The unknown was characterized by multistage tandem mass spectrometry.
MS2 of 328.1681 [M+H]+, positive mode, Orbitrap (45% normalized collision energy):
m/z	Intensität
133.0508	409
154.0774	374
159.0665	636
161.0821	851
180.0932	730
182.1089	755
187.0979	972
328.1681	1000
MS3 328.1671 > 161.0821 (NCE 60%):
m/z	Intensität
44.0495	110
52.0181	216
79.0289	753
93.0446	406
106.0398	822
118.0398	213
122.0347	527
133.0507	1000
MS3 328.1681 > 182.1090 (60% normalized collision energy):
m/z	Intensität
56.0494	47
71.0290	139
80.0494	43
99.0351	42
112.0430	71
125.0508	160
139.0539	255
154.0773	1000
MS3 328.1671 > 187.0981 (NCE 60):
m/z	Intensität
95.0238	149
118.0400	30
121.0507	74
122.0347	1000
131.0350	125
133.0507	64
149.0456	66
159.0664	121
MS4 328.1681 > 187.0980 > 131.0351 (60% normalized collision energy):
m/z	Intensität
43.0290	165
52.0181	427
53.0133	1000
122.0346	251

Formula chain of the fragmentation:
C16H19FN7+ -(C8H10FN3)-> C8H9N4+
C16H19FN7+ -(C7H6N4)-> C9H13FN3+
C16H19FN7+ -(C6H8FN3)-> C10H11N4+ -(C4H8)-> C6H3N4+
Best-fit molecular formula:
C16H18FN7
Connectivity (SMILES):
CCc1ncnc(N2CCCN(c3nccc(C#N)n3)CC2)c1F
